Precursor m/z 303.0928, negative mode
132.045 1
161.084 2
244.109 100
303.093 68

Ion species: [M-H]-. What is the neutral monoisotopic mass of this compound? 304.0994. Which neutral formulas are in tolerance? C14H16N4O2S (+2.2 ppm), C12H21N2O3PS (-3.2 ppm), C8H18F2N4O4S (-5.3 ppm), C10H22ClFN2O3S (-7.5 ppm); 50 CHNOPSFCl formulas within 10 ppm. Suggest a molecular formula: C14H16N4O2S. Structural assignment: COc1cccc(C2CCCN2C(=O)Nc2nncs2)c1. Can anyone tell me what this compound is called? 2-(3-methoxyphenyl)-N-(1,3,4-thiadiazol-2-yl)pyrrolidine-1-carboxamide. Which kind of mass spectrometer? Bruker timsTOF Pro 2. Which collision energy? 20/40/60 eV combined.
